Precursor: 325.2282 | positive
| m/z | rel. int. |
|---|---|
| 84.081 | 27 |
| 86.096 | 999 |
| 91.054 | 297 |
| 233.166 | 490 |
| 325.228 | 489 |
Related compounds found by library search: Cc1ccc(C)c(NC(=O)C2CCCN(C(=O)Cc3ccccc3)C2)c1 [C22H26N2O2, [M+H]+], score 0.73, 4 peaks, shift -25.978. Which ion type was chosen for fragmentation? [M]+. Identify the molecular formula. C21H29N2O+. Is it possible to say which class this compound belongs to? Organic acids and derivatives > Carboxylic acids and derivatives > Amino acids, peptides, and analogues. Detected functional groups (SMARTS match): amide, quaternary ammonium, benzene ring. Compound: Denatonium. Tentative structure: C(C)[N+](CC)(CC(=O)Nc1c(C)cccc1C)Cc1ccccc1. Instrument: Orbitrap ID-X. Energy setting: NCE 20.
